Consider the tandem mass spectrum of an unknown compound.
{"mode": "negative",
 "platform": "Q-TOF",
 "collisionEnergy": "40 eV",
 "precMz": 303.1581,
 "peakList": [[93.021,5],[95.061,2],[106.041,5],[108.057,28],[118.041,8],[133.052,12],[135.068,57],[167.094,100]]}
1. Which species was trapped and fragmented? [M-H]-
2. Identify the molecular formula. C14H20N6O2
3. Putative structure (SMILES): COC1CC(c2ncn[nH]2)N(C(=O)Cn2nc(C)cc2C)C1
4. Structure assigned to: 2-(3,5-dimethyl-1H-pyrazol-1-yl)-1-[(2S,4R)-4-methoxy-2-(1H-1,2,4-triazol-5-yl)pyrrolidin-1-yl]ethan-1-one
